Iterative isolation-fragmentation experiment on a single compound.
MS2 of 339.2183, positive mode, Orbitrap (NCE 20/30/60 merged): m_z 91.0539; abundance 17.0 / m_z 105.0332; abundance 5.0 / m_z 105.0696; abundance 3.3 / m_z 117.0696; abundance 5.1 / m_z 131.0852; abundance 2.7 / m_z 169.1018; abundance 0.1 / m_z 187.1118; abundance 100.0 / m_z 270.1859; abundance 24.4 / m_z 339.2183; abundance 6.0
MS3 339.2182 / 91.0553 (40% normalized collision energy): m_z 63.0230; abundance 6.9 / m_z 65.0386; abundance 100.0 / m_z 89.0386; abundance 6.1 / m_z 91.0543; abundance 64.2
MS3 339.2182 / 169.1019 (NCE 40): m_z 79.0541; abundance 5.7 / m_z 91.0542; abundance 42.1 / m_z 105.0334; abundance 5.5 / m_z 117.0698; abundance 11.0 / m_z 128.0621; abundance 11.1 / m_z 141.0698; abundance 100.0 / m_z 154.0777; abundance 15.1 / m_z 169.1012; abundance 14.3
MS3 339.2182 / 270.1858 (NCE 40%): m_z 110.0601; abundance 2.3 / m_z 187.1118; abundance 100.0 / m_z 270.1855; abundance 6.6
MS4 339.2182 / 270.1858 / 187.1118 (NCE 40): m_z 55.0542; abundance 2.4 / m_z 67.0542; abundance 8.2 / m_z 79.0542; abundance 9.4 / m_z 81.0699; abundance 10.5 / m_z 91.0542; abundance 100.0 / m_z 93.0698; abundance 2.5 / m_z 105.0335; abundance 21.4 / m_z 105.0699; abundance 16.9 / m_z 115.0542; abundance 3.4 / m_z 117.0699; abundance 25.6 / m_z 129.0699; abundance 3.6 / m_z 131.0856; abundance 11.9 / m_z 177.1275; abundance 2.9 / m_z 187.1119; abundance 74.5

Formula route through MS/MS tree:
C20H27N4O+, minus C7H14N4O gives C13H13+
C20H27N4O+, minus C2H3N3 gives C18H24NO+, minus C5H9N gives C13H15O+
Q: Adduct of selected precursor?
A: [M+H]+
Q: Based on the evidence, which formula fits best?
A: C20H26N4O
Q: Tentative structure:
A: O=C(c1ccc(C2CCCCC2)cc1)N1CCCC(n2ccnn2)C1
